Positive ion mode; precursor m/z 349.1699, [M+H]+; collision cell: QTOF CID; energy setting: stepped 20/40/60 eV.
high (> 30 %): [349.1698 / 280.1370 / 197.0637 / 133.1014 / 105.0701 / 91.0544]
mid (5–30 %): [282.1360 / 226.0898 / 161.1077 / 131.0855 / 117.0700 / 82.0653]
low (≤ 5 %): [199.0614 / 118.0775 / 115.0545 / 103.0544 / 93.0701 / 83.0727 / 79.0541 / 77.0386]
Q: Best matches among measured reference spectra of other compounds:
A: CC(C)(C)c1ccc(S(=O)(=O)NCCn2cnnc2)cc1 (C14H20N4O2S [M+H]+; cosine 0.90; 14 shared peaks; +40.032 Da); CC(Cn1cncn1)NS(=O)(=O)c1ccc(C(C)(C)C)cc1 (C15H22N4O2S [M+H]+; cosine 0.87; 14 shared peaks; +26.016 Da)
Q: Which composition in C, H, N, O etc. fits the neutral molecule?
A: C17H24N4O2S
Q: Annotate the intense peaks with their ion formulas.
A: 280.1370 C15H22NO2S+, 226.0898 C11H16NO2S+, 197.0637 C10H13O2S+, 133.1014 C10H13+, 131.0855 C10H11+, 118.0775 C9H10+, 117.0700 C9H9+, 82.0653 C5H8N+
Q: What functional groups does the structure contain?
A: sulfonamide; benzene ring; piperidine
Q: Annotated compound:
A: 1-(4-tert-butylbenzenesulfonyl)-3-(1H-1,2,4-triazol-1-yl)piperidine
Q: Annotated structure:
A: CC(C)(C)c1ccc(S(=O)(=O)N2CCCC(n3cncn3)C2)cc1
